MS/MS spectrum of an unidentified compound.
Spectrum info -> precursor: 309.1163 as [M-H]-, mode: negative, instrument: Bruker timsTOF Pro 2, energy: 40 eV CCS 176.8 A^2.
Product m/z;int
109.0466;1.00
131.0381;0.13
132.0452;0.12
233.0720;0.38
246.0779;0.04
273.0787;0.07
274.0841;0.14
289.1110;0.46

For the [M-H]- case the neutral comes to 309.1163 + 1.0073 = 310.1236 Da.
There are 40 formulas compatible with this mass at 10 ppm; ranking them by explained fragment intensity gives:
C17H15FN4O +1.9 ppm, 97%
C10H12F2N10 +6.9 ppm, 97%
C9H17ClF2N8 +1.0 ppm, 95%
C9H19FN6O3S +4.0 ppm, 95%
Fragment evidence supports C17H15FN4O and C10H12F2N10 equally; accepted formula C17H15FN4O at +1.9 ppm with RDBE 12.
Interpreting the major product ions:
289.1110 C17H13N4O-, loss of hydrogen fluoride (FH)
274.0841 C16H10N4O-, loss of CH4F
273.0787 C16H9N4O-, loss of CH5F
132.0452 C8H6NO-, loss of C9H8FN3
109.0466 C7H6F-, loss of C10H8N4O
Matched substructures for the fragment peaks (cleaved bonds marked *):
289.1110 *c1ccccc1CC(=O)Nc1cccc(-c2nncn2C)c1
274.0841 *c1ccccc1CC(=O)Nc1cccc(-c2nncn2*)c1
273.0787 *c1ccccc1CC(=O)Nc1cccc(-c2nncn2*)c1
109.0466 *Cc1ccccc1F
We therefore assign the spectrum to Cn1cnnc1-c1cccc(NC(=O)Cc2ccccc2F)c1, a compound of formula C17H15FN4O.
